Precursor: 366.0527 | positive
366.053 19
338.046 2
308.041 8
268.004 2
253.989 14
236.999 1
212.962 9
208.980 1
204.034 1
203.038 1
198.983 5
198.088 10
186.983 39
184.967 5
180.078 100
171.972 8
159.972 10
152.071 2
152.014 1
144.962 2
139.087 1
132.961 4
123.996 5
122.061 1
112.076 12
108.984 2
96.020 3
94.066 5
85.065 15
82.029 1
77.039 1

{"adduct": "[M+H]+", "candidate_formulas": "C15H13Cl2N5O2 (+2.2 ppm), C13H9ClFN7O3 (+4.1 ppm), C13H17ClNO7P (+6.3 ppm), C15H9F6NO3 (-8.9 ppm); 140 CHNOPSFCl formulas within 10 ppm", "formula": "C15H13Cl2N5O2", "fragments": "212.962 C8H3Cl2N2O+, 186.983 C7H5Cl2N2+, 85.065 C5H9O+", "smiles": "CC1(Cn2cc(-c3nc(-c4c(Cl)cccc4Cl)no3)nn2)COC1", "name": "3-(2,6-dichlorophenyl)-5-{1-[(3-methyloxetan-3-yl)methyl]-1H-1,2,3-triazol-4-yl}-1,2,4-oxadiazole", "instrument": "Bruker timsTOF Pro 2", "collision_energy": "20/40/60 eV combined", "ccs": "184.8"}
